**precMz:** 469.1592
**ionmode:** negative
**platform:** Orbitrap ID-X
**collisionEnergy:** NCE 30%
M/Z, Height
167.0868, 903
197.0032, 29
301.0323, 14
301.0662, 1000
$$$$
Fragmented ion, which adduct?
[M-H]-
Elemental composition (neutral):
C28H26N2O3S
Notes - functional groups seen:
amide; sulfonamide; benzene ring
Structure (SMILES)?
O=C(Nc1ccc(S(=O)(=O)NCCc2ccccc2)cc1)C(c1ccccc1)c1ccccc1
Which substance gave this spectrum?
2,2-diphenyl-N-(4-{[(2-phenylethyl)amino]sulfonyl}phenyl)acetamide
